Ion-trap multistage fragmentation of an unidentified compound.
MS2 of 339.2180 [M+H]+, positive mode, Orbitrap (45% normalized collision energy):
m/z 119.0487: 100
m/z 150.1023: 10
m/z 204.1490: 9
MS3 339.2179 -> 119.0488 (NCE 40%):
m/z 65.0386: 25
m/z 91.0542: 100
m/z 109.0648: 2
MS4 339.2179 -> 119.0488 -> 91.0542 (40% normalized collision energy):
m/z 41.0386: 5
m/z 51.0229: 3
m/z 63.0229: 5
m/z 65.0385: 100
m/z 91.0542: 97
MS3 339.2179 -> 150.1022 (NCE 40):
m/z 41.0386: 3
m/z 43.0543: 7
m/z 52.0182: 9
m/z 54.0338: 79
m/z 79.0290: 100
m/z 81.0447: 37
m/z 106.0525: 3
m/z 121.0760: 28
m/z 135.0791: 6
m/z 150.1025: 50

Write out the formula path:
C20H27N4O+ -(C12H20N4)-> C8H7O+ -(CO)-> C7H7+
C20H27N4O+ -(C12H15NO)-> C8H12N3+
{"formula": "C20H26N4O", "smiles": "Cc1ccccc1C(=O)NC1CCN(c2ccnc(C(C)C)n2)CC1"}
